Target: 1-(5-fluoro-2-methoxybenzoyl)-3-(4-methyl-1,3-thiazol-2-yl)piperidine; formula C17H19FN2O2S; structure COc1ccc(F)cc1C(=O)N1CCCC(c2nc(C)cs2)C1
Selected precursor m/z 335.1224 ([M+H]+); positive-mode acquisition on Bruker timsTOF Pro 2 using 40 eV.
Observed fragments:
ABUNDANT [over 30%]: 153.035
LESS ABUNDANT [5 to 30%]: 95.029, 166.069
LOW ABUNDANCE [up to 5%]: 97.045, 110.016, 138.012
